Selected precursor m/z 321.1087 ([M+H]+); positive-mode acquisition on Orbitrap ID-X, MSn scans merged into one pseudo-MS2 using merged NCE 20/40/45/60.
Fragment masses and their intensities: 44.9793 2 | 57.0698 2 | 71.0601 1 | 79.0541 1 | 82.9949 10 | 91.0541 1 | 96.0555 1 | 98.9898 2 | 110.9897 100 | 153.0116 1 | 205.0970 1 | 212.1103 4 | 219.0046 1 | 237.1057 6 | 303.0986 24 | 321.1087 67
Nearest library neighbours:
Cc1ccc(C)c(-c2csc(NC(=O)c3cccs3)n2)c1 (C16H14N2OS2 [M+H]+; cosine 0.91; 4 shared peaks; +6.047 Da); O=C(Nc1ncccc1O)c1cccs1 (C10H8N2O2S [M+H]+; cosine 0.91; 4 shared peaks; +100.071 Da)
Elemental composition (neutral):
C16H20N2OS2
Elucidated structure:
CC(C)(C)C1CCc2nc(NC(=O)c3cccs3)sc2C1
